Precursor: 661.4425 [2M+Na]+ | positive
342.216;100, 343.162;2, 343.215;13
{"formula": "C18H29N3O2", "instrument": "Bruker timsTOF Pro 2", "collision_energy": "stepped 20/40/60 eV", "ccs": "271.4"}
